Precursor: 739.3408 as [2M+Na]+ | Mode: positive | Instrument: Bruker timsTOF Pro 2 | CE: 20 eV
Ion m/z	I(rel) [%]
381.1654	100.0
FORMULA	C17H22N6O3
FRAGMENTS	381.1654 C17H22N6NaO3+
